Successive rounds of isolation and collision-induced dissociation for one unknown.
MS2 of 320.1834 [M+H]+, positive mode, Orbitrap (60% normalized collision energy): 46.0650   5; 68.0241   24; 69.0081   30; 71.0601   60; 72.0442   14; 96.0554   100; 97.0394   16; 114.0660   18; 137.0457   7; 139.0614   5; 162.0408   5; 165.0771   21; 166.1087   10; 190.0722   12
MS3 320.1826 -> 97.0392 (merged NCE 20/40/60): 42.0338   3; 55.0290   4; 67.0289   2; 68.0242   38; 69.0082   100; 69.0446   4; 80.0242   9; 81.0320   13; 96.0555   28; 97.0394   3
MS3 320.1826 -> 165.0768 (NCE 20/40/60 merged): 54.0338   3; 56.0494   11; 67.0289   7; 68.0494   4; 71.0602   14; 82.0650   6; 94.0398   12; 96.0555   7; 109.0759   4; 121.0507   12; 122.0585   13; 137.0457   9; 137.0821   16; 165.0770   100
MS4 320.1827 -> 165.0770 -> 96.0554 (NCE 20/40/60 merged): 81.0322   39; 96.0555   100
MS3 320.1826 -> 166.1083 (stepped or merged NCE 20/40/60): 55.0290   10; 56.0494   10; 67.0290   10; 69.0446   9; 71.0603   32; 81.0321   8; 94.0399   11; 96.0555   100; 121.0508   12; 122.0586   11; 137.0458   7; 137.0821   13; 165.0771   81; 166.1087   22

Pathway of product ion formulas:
C14H22N7O2+ -(C10H17N5O)-> C4H5N2O+
C14H22N7O2+ -(C7H13N3O)-> C7H9N4O+
C14H22N7O2+ -(C7H10N2O2)-> C7H12N5+
Candidate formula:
C14H21N7O2
Structure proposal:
CCCOc1ccc(Oc2nc(NCC)nc(N(C)C)n2)nn1
